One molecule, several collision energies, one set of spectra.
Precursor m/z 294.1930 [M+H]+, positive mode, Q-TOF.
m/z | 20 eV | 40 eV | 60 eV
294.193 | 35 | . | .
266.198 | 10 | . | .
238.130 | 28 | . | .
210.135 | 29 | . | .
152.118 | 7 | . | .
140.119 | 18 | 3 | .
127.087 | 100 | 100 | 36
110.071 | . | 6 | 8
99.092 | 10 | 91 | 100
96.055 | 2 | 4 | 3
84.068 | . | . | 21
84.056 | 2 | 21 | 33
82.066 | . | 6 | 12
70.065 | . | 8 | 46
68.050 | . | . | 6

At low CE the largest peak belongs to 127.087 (C6H11N2O+); by high CE, 99.092 (C5H11N2+) is largest.
{"fragments": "266.198 C13H24N5O+; 238.130 C10H16N5O2+; 210.135 C9H16N5O+; 140.119 C7H14N3+; 127.087 C6H11N2O+; 99.092 C5H11N2+; 84.068 C4H8N2+; 84.056 C3H6N3+", "formula": "C14H23N5O2", "smiles": "CCC(C)n1nccc1NC(=O)C(C)N1CCNC(=O)C1", "name": "N-[1-(butan-2-yl)-1H-pyrazol-5-yl]-2-(3-oxopiperazin-1-yl)propanamide"}
